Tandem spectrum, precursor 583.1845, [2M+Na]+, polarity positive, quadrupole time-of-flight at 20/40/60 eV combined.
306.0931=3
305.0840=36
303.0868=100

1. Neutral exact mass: 280.0979
2. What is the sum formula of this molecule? C14H17ClN2O2
3. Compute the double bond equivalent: 7
